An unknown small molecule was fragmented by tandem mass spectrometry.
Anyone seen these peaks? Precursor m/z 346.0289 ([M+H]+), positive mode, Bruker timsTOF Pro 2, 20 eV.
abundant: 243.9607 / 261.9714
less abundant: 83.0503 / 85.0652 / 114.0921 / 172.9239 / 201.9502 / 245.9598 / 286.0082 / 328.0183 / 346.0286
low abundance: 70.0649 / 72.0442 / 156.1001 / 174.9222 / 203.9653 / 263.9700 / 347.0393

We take [M+H]+, so the intact neutral weighs 346.0289 - 1.0073 = 345.0216 Da.
Allowing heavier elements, C13H16BrNO5 fits at +1.3 ppm (RDBE 6).
Taking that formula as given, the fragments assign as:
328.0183 C13H15BrNO4+, loss of water (H2O)
286.0082 C11H13BrNO3+, loss of acetic acid (C2H4O2)
261.9714 C8H9BrNO4+, loss of C5H8O
243.9607 C8H7BrNO3+, loss of C5H10O2
201.9502 C6H5BrNO2+, loss of C7H12O3
172.9239 C5H2BrO2+, loss of C8H15NO3
114.0921 C6H12NO+, loss of C7H5BrO4
85.0652 C5H9O+, loss of C8H8BrNO4
83.0503 C5H7O+, loss of C8H10BrNO4
Bond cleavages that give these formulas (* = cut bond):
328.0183 *C(=O)CCN(C(=O)c1coc(Br)c1)C1CCOCC1
286.0082 *CN(C(=O)c1coc(Br)c1)C1CCOCC1
261.9714 *N(CCC(=O)O)C(=O)c1coc(Br)c1
243.9607 *C(=O)CCN(*)C(=O)c1coc(Br)c1
Hit: 3-[1-(5-bromofuran-3-yl)-N-(oxan-4-yl)formamido]propanoic acid, C13H16BrNO5, C1(N(CCC(=O)O)C(=O)c2coc(Br)c2)CCOCC1
